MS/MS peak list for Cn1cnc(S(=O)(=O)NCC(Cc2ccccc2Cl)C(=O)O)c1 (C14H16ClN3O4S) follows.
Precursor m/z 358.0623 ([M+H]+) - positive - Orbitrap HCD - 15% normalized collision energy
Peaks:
179.0258/100% "C10H8ClO+"
340.0512/34% "C14H15ClN3O3S+"
162.0331/19% "C4H8N3O2S+"
358.0617/12% "C14H17ClN3O4S+"
163.0172/11%
151.0309/6% "C9H8Cl+"
174.0333/3% "C5H8N3O2S+"
